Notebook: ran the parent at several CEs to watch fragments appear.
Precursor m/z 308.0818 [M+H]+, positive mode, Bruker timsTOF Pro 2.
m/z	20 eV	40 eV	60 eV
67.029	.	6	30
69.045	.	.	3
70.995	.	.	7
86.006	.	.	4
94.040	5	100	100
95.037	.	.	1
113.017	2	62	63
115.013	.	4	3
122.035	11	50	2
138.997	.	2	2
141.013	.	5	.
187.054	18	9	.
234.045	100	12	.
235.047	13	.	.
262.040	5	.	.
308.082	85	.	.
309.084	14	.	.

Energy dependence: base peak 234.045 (C9H8N5OS+) at low CE -> 94.040 (C4H4N3+) at high CE.
Q: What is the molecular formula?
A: C12H13N5O3S
Q: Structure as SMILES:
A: CCOC(=O)Cc1csc(NC(=O)c2nccnc2N)n1
Q: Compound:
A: ethyl 2-[2-(3-aminopyrazine-2-amido)-1,3-thiazol-4-yl]acetate
